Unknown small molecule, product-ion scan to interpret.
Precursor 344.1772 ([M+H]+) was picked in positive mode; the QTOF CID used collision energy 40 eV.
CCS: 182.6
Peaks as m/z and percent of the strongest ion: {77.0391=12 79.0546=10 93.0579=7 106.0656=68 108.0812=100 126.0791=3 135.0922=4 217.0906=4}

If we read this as [M+H]+, the neutral should be 344.1772 - 1.0073 = 343.1699 Da.
Taking C19H22FN3O2 from the 41 candidates at 10 ppm (+0.9 ppm error, RDBE 10).
Assign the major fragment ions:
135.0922 C8H11N2+, loss of C11H12FNO2
126.0791 C6H10N2O+, loss of C13H13FNO
108.0812 C7H10N+, loss of C12H13FN2O2
106.0656 C7H8N+, loss of C12H15FN2O2
93.0579 C6H7N+, loss of C13H16FN2O2
79.0546 C6H7+, loss of C13H16FN3O2
77.0391 C6H5+, loss of C13H18FN3O2; phenyl
Fragments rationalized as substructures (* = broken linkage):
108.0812 *Cc1cncc(C)c1
106.0656 *Cc1cncc(C)c1
93.0579 *c1cncc(C)c1
79.0546 *c1ccc(*)cc1
Final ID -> Cc1cncc(CN2CCN(C(=O)COc3ccc(F)cc3)CC2)c1 | C19H22FN3O2
